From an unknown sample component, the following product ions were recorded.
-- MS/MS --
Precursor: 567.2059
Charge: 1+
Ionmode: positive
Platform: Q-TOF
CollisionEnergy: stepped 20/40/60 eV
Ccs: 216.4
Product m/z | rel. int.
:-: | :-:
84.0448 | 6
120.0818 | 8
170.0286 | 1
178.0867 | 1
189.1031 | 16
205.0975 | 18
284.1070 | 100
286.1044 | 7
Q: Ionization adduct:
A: [2M+H]+
Q: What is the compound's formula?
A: C12H17N3O3S
Q: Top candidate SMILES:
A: c1(S(=O)(=O)NC)ccc(CNC(=O)N2CCC2)cc1
